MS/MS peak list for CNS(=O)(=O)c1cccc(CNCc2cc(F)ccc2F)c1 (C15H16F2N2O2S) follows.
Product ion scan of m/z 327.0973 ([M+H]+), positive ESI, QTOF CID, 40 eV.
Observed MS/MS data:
strong (>30%): 91.0554 127.0361 [C7H5F2+]
medium (5-30%): 155.0171 [C7H7O2S+]
weak (<5%): 184.0437 [C8H10NO2S+]
